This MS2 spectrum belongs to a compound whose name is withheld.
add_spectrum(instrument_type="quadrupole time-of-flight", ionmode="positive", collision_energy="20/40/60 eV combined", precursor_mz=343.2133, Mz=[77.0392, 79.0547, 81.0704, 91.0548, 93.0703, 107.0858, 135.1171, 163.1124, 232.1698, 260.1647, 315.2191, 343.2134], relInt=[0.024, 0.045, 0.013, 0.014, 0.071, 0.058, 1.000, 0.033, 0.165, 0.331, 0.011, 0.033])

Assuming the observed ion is [M+H]+, M is 343.2133 - 1.0073 = 342.2060 Da.
Elemental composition C19H26N4O2 (+1.3 ppm, RDBE 9), picked from 34 formulas within 10 ppm.
Annotated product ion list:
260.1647 C16H22NO2+, loss of C3H5N3
232.1698 C15H22NO+, loss of C4H5N3O
163.1124 C11H15O+, loss of C8H12N4O
135.1171 C10H15+, loss of C9H12N4O2
107.0858 C8H11+, loss of C11H16N4O2
93.0703 C7H9+, loss of C12H18N4O2
79.0547 C6H7+, loss of C13H20N4O2
Possible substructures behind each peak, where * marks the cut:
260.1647 *C(=O)C1CCCN1C(=O)C12CC3CC(CC(C3)C1)C2
232.1698 *C1CCCN1C(=O)C12CC3CC(CC(C3)C1)C2
163.1124 *C(=O)C12CC3CC(CC(C3)C1)C2
135.1171 *C12CC3CC(CC(C3)C1)C2
Result: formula C19H26N4O2, SMILES O=C(Nc1cn[nH]c1)C1CCCN1C(=O)C12CC3CC(CC(C3)C1)C2
